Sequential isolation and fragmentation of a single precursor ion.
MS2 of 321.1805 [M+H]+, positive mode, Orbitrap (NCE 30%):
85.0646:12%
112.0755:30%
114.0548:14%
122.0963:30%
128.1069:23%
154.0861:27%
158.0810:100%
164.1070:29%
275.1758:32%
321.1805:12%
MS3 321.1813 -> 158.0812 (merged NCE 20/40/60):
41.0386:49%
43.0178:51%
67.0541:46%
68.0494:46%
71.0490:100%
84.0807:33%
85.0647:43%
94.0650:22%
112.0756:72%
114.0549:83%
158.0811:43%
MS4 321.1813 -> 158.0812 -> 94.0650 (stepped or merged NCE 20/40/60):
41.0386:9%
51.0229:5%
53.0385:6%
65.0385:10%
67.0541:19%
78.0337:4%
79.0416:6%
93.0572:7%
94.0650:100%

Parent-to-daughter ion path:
C17H25N2O4+ -(C10H13NO)-> C7H12NO3+ -(CH4O3)-> C6H8N+
FORMULA	C17H24N2O4
SMILES	C1(CNC(CC(=O)Nc2ccccc2CC)C(=O)O)CCCO1
